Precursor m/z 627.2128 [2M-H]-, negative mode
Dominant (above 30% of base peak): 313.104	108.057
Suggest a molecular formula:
C12H13F3N6O
Product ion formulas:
108.057 C5H6N3-
Write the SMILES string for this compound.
Cc1nnccc1NC(=O)NCc1cc(C(F)(F)F)nn1C
Instrument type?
Bruker timsTOF Pro 2
Which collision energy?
40 eV
CCS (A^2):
248.2
